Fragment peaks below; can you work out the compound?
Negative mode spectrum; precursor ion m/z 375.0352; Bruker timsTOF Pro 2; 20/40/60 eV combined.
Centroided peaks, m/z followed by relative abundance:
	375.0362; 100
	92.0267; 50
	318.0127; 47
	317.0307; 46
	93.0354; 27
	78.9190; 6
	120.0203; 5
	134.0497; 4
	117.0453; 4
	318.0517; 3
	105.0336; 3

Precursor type [M-H]-; M(neutral) = 375.0352 + 1.0073 = 376.0425 Da.
Allowing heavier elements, C17H17BrN2O3 fits at +0.6 ppm (RDBE 10).
Product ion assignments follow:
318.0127 C15H13BrNO2-, loss of C2H3NO
317.0307 C15H14BrN2O-, loss of C2H2O2
120.0203 C7H4O2-, loss of C10H12BrN2O
105.0336 C7H5O-, loss of C10H11BrN2O2
93.0354 C6H5O-, loss of C11H11BrN2O2
92.0267 C6H4O-, loss of C11H12BrN2O2
78.9190 Br-, loss of C17H16N2O3; bromide
For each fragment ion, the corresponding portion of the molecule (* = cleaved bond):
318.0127 *Oc1ccc(C(=O)NC(C)c2ccc(Br)cc2)cc1
120.0203 *Oc1ccc(C(*)=O)cc1
93.0354 *Oc1ccc(*)cc1
92.0267 *Oc1ccc(*)cc1
What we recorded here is N-[1-(4-bromophenyl)ethyl]-4-(carbamoylmethoxy)benzamide, with formula C17H17BrN2O3 and SMILES c1(OCC(N)=O)ccc(C(=O)NC(C)c2ccc(Br)cc2)cc1.
